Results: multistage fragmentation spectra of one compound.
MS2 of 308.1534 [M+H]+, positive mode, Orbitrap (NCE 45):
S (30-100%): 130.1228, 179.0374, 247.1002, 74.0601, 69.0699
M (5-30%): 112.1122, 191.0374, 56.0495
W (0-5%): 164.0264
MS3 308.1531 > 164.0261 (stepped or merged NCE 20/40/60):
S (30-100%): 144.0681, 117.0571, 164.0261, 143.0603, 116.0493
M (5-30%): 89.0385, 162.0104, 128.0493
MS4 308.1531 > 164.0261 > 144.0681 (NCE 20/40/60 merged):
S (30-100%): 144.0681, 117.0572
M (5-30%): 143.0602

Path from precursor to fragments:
C16H23ClN3O+ -(C7H16N2O)-> C9H7ClN+
Molecular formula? C16H22ClN3O
Which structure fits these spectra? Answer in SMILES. CC(CCCNCCO)Nc1ccnc2cc(Cl)ccc12
Proposed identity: Cletoquine
